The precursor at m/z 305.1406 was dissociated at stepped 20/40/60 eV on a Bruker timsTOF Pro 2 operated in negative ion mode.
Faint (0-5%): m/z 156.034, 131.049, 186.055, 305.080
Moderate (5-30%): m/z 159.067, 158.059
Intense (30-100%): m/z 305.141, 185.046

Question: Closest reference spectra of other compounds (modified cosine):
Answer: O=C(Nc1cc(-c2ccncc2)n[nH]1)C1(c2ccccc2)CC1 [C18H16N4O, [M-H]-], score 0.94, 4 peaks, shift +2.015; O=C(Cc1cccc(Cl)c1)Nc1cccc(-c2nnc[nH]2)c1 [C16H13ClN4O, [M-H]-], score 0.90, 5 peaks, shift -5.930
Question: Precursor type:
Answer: [M-H]-
Question: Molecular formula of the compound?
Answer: C18H18N4O
Question: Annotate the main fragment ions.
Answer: 185.046 C9H5N4O-; 159.067 C8H7N4-
Question: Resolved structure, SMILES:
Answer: Cc1ccc(C)c(CC(=O)Nc2cccc(-c3nnc[nH]3)c2)c1
